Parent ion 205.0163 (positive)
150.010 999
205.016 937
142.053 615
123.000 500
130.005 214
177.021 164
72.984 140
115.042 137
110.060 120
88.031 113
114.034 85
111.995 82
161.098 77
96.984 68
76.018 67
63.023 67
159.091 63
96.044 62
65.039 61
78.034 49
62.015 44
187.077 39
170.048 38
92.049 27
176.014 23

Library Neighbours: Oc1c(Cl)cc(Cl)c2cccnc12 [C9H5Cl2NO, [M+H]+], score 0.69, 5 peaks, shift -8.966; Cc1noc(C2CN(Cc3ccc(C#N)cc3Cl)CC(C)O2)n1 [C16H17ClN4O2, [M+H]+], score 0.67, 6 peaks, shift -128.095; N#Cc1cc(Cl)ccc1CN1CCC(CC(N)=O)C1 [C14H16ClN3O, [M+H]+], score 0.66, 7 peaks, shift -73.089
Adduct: [M+H-H2O]+
Neutral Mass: 222.0196
Formula: C10H7ClN2O2
Precursor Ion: C10H6ClN2O+
Smiles: O=C(O)c1cccn1-c1ncccc1Cl
Name: 1-(3-chloropyridin-2-yl)-1H-pyrrole-2-carboxylic acid
Instrument: Orbitrap ID-X, MSn scans merged into one pseudo-MS2
Collision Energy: merged NCE 20/40/45/60
